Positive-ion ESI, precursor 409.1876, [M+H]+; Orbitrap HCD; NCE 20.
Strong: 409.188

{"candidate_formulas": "C16H30Cl2N6O2 (-1.0 ppm), C22H24N4O4 (+1.4 ppm), C21H29ClN2O4 (-3.1 ppm), C17H25ClN8O2 (+3.5 ppm), C14H28F4N4O3S (-3.7 ppm); 63 CHNOPSFCl formulas within 5 ppm", "formula": "C22H24N4O4"}
